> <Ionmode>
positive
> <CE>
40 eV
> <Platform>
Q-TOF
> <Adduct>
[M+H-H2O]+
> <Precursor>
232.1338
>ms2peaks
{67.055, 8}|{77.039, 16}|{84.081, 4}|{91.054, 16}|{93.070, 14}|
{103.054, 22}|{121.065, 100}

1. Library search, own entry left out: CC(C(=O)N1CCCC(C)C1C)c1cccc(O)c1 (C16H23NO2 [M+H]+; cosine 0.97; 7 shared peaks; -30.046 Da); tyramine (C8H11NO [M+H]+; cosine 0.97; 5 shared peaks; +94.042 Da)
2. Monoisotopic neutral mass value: 249.1365
3. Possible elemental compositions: C14H19NO3 (+2.4 ppm), C12H21F2NS (+3.3 ppm), C8H20N5O2P (+6.5 ppm), C7H16FN7O2 (+8.6 ppm); 8 CHNOPSFCl formulas within 10 ppm
4. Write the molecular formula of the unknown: C14H19NO3
5. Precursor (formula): C14H18NO2+
6. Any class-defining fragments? 91.054 = benzyl/tropylium, 77.039 = phenyl
7. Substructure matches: amide; phenol; alcohol; benzene ring
8. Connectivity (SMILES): CC(C(=O)NC1CCC(O)C1)c1cccc(O)c1
